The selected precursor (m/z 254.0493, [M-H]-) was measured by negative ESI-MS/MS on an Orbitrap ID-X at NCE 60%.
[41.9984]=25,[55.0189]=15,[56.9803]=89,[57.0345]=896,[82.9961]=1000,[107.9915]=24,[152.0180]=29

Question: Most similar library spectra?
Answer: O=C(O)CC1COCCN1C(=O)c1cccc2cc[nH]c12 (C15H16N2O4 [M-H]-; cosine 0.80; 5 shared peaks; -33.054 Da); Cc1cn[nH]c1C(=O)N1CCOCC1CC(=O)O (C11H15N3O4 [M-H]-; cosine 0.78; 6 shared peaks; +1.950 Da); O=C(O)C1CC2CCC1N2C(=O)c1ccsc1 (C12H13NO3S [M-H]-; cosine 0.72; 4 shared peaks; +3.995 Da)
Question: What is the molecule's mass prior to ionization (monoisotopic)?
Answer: 255.0565
Question: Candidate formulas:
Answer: C11H13NO4S (+0.2 ppm), C14H10ClN3 (+1.0 ppm), C10H11FN3O2P (-2.8 ppm), C6H14ClN5O2S (+3.5 ppm), C12H6FN5O (+3.7 ppm); 10 CHNOPSFCl formulas within 5 ppm
Question: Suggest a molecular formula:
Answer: C11H13NO4S
Question: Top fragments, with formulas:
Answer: 82.9961 C4H3S-, 57.0345 C3H5O-
Question: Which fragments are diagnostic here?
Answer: 41.9984 = cyanate
Question: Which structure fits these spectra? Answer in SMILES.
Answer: O=C(O)CC1COCCN1C(=O)c1ccsc1
